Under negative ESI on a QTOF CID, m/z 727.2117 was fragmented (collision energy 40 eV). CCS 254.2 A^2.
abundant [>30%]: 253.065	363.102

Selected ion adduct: [2M-H]-. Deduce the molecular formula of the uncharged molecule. C17H20N2O5S. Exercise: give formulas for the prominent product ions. 363.102 C17H19N2O5S-; 253.065 C11H13N2O3S-. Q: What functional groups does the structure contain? carboxylic acid, amide, sulfonamide, benzene ring. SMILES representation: CC(=O)N1CCCc2cc(S(=O)(=O)NC3C=CC(C(=O)O)C3)ccc21.
